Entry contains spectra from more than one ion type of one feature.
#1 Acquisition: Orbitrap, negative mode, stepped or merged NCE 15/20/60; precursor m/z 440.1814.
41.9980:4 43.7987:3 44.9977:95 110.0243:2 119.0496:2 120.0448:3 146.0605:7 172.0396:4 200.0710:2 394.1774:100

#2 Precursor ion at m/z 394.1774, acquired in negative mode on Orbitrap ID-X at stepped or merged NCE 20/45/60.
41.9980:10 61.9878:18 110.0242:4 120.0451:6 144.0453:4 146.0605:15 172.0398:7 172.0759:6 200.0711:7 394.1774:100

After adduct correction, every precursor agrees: 395.1832 from 440.1814 as [M+HCOO]-, 395.1847 from 394.1774 as [M-H]-.
{"formula": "C22H25N3O4", "fragments": "from the [M+HCOO]- precursor, 394.1774 C22H24N3O4-; 172.0396 C10H6NO2-; 146.0605 C9H8NO-; 41.9980 CNO-", "smiles": "O=C(NC1CCN(C(=O)c2ccoc2)CC1)C1CCCN1C(=O)c1ccccc1"}
